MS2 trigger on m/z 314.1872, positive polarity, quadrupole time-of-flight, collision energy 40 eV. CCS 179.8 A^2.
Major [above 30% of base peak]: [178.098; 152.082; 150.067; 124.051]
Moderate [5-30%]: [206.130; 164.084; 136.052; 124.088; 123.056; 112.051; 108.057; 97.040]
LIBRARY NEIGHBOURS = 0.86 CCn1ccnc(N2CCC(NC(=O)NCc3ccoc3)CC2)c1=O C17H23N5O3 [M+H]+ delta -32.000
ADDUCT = [M+H]+
FORMULA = C18H23N3O2
SMILES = CCOc1nccnc1N1CCC(Oc2ccc(C)cc2)CC1
